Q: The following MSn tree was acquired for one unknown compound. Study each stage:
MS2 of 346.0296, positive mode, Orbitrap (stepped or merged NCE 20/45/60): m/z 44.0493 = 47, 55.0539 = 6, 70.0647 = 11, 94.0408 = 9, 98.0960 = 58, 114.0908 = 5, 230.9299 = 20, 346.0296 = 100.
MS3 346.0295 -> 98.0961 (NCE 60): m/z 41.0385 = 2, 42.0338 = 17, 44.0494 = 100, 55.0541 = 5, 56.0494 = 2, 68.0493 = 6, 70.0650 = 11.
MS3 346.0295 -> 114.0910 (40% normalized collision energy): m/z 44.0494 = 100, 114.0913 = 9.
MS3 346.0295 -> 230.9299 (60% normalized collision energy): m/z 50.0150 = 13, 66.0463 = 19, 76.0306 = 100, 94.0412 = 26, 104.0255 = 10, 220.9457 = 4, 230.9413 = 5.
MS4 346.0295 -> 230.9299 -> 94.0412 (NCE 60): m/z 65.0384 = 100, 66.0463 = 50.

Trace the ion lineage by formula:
C13H17INO2+ -(C7H5IO2)-> C6H12N+
C13H17INO2+ -(C7H5IO)-> C6H12NO+
C13H17INO2+ -(C6H13NO)-> C7H4IO+
Which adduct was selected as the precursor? [M+H]+. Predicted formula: C13H16INO2. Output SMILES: CN1CCC(OC(=O)c2ccccc2I)CC1.
